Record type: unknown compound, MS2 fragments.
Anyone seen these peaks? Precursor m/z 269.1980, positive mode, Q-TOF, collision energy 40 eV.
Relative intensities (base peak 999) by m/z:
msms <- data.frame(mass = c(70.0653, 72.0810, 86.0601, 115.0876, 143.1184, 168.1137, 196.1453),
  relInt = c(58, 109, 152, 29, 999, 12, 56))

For [M+H]+ the neutral molecule weighs 269.1980 - 1.0073 = 268.1907.
With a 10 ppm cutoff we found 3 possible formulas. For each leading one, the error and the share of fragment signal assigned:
C10H25FN4O3 -1.3 ppm, 12%
C13H24N4O2 +3.0 ppm, 100%
C8H25ClN8 +6.2 ppm, 8%
Formula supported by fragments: C13H24N4O2, +3.0 ppm, RDBE 4.
Annotated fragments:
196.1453 C10H18N3O+, loss of C3H7NO
143.1184 C7H15N2O+, loss of C6H10N2O
86.0601 C4H8NO+, loss of C9H17N3O
72.0810 C4H10N+, loss of C9H15N3O2
70.0653 C4H8N+, loss of C9H17N3O2
This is 2-{[(5-tert-butyl-1,3,4-oxadiazol-2-yl)methyl](ethyl)amino}-N-ethylacetamide (C13H24N4O2): CCNC(=O)CN(CC)Cc1nnc(C(C)(C)C)o1
